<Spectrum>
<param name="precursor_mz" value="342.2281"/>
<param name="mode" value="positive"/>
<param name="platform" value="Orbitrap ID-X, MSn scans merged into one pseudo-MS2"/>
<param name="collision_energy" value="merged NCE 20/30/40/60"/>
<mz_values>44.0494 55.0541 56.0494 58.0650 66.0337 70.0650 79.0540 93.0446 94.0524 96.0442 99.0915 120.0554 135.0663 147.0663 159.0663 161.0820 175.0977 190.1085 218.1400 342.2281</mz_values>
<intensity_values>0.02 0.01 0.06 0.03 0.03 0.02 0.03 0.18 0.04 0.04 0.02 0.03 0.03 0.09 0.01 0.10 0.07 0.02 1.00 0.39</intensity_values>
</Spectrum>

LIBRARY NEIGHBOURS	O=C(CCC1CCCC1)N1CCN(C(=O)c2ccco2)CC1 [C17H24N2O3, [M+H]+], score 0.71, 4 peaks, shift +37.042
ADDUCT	[M+H]+
FORMULA	C19H27N5O
FRAGMENTS	218.1400 C11H16N5+, 175.0977 C9H11N4+, 161.0820 C8H9N4+, 147.0663 C7H7N4+, 56.0494 C3H6N+
NAME	3-CYCLOPENTYL-1-(4-{[1,2,4]TRIAZOLO[4,3-A]PYRIDIN-3-YL}-1,4-DIAZEPAN-1-YL)PROPAN-1-ONE
SMILES	O=C(CCC1CCCC1)N1CCCN(c2nnc3ccccn23)CC1
